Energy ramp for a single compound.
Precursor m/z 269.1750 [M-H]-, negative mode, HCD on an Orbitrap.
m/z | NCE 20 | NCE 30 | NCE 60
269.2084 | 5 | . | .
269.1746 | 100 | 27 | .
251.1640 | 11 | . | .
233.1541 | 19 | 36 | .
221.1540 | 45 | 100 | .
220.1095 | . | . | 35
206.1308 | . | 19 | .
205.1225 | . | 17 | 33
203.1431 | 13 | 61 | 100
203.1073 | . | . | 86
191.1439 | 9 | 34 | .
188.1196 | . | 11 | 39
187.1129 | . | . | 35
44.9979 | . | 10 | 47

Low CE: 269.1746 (C15H25O4-) most intense. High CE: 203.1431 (C14H19O-) most intense.
{"fragments": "251.1640 C15H23O3-, 233.1541 C15H21O2-, 221.1540 C14H21O2-, 220.1095 C13H16O3-, 206.1308 C13H18O2-, 205.1225 C13H17O2-, 203.1431 C14H19O-, 203.1073 C13H15O2-", "formula": "C15H26O4", "np_class": "Terpenoids / Sesquiterpenoids / Drimane sesquiterpenoids", "name": "12-Hydroxy-6-epi-albrassitriol", "smiles": "CC1(C)CCCC2(C)C1C(O)C=C(CO)C2(O)CO"}
